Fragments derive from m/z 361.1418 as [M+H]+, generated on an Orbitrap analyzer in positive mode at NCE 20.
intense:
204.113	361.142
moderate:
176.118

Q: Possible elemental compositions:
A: C24H21FS (-0.8 ppm), C15H27ClF2O3S (+2.1 ppm), C18H21ClN4O2 (-2.2 ppm), C11H17F5N6O2 (+3.4 ppm); 49 CHNOPSFCl formulas within 5 ppm
Q: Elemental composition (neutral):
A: C18H21ClN4O2
Q: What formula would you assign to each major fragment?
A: 204.113 C11H14N3O+, 176.118 C10H14N3+
Q: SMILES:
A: Clc1ccc(OC)c(NC(=O)C2CCN(c3ccc(C)nn3)CC2)c1
Q: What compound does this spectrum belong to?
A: N-(5-chloro-2-methoxyphenyl)-1-(6-methylpyridazin-3-yl)piperidine-4-carboxamide
